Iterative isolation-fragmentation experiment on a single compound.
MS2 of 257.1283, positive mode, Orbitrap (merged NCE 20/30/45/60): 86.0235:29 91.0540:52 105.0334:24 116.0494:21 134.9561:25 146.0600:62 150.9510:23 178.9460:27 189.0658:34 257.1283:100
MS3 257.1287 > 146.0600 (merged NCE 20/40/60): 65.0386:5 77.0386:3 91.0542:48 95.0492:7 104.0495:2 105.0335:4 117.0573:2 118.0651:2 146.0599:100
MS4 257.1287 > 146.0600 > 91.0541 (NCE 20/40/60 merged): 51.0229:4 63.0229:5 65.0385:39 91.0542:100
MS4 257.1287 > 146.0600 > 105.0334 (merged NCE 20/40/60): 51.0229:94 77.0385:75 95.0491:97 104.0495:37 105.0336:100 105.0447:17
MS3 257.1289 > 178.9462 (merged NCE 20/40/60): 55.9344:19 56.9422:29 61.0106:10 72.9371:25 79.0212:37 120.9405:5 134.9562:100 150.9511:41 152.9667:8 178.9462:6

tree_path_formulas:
C15H17N2O2+ -(C6H9NO)-> C9H8NO+ -(C2HNO)-> C7H7+
C15H17N2O2+ -(C6H9NO)-> C9H8NO+ -(C2H3N)-> C7H5O+
Q: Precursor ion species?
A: [M+H]+
Q: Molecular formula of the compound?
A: C15H16N2O2
Q: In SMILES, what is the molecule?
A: O=C(NC1CCCC1)c1cnc(-c2ccccc2)o1
